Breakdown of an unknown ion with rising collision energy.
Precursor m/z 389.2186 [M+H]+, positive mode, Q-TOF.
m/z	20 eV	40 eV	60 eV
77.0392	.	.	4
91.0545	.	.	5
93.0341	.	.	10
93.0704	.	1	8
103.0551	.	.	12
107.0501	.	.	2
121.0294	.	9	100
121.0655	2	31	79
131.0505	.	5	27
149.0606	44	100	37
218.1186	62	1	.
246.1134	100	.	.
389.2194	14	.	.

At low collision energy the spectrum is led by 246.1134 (C14H16NO3+); at high energy, 121.0294 (C7H5O2+) takes over.
{"fragments": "246.1134 C14H16NO3+; 218.1186 C13H16NO2+; 149.0606 C9H9O2+; 131.0505 C9H7O+; 121.0655 C8H9O+; 121.0294 C7H5O2+; 103.0551 C8H7+; 93.0341 C6H5O+", "formula": "C20H28N4O4", "name": "2-{4-[1-(2-ethoxybenzoyl)pyrrolidine-2-carbonyl]piperazin-1-yl}acetamide", "smiles": "c1ccc(C(=O)N2CCCC2C(=O)N2CCN(CC(N)=O)CC2)c(OCC)c1"}
